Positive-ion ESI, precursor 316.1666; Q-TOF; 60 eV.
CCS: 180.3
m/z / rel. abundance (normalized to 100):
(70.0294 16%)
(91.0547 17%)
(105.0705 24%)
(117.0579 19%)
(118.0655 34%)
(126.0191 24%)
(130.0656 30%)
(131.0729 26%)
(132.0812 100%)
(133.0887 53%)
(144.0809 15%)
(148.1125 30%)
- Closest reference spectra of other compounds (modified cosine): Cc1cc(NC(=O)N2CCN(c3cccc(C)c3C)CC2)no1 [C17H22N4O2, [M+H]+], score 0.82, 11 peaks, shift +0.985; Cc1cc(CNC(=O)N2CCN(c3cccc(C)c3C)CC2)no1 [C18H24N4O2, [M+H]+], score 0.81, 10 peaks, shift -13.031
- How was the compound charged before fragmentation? [M+H]+
- Formula: C17H21N3O3
- Can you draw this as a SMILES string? COc1cc(C(=O)N2CCN(c3cccc(C)c3C)CC2)on1
- Identify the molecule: 1-(2,3-dimethylphenyl)-4-(3-methoxy-1,2-oxazole-5-carbonyl)piperazine
